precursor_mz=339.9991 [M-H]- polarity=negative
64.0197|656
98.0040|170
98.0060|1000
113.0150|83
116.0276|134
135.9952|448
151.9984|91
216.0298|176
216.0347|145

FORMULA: C13H12ClN3O2S2
FRAGMENTS: 135.9952 C7H3ClN-, 98.0060 C4H4NS-, 98.0040 C7N-
GROUPS: nitrile; sulfonamide; benzene ring; thiazole; aryl chloride
SMILES: Cc1cnc(C(C)NS(=O)(=O)c2cc(Cl)ccc2C#N)s1
INSTRUMENT: Bruker timsTOF Pro 2
COLLISION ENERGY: 60 eV
CCS: 171.5
